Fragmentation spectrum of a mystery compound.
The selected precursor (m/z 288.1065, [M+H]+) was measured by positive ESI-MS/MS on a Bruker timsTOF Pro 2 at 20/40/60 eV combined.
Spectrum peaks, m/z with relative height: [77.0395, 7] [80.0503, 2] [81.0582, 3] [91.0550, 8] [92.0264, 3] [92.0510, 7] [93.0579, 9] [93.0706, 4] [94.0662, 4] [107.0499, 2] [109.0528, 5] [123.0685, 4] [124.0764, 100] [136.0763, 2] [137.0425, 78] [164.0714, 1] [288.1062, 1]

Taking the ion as [M+H]+, the neutral mass is 288.1065 - 1.0073 = 287.0992 Da.
A 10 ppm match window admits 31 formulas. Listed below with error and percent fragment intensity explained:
C9H17N7S2 +1.9 ppm, 100%
C16H17NO2S +4.3 ppm, 100%
C12H17NO7 -4.5 ppm, 100%
C8H13F4N5O2 -4.6 ppm, 100%
C8H14ClN9O -6.1 ppm, 100%
C9H17N7S2 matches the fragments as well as C16H17NO2S; still, the formula is C16H17NO2S (+4.3 ppm, RDBE 9).
Candidate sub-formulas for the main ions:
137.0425 C8H9S+, loss of C8H9NO2
124.0764 C7H10NO+, loss of C9H8OS
93.0579 C6H7N+, loss of C10H11O2S
91.0550 C7H7+, loss of C9H11NO2S
77.0395 C6H5+, loss of C10H13NO2S; phenyl
Confirmed: COc1cccc(NC(=O)CSc2ccc(C)cc2)c1 (C16H17NO2S).
